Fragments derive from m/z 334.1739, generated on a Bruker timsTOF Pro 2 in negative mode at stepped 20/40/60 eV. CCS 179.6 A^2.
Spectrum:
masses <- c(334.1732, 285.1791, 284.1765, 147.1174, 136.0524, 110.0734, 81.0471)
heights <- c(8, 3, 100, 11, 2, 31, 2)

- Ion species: [M-H]-
- Based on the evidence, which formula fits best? C18H23F2N3O
- Assign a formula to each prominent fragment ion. 284.1765 C17H22N3O-, 147.1174 C11H15-
- functional_groups: amide, benzene ring, imidazole
- Putative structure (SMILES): CCC(C)C(C(=O)NCCc1nccn1C(F)F)c1ccccc1
